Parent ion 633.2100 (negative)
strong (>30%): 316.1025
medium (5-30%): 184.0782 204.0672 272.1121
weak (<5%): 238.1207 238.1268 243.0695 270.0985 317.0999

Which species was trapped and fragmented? [2M-H]-
Deduce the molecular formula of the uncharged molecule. C17H19NO3S
Precursor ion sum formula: C34H37N2O6S2-
Label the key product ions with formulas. 316.1025 C17H18NO3S-; 272.1121 C16H18NOS-; 204.0672 C11H10NO3-
Identity: 3-[4-(4,5-dimethylthiophene-3-amido)phenyl]-2-methylpropanoic acid
Resolved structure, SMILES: Cc1scc(C(=O)Nc2ccc(CC(C)C(=O)O)cc2)c1C
MS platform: Bruker timsTOF Pro 2
Energy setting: 60 eV
CCS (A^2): 245.1
